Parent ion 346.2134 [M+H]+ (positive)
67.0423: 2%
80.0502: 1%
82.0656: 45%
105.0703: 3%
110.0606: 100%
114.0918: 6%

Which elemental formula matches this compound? C19H27N3O3. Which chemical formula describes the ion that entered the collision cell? C19H28N3O3+. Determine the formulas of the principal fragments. 114.0918 C6H12NO+, 110.0606 C6H8NO+, 82.0656 C5H8N+. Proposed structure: C1C(NC(=O)Cc2ccccc2C)CC(=O)N1CCN1CCOCC1. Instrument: Bruker timsTOF Pro 2. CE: 60 eV. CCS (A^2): 178.9.
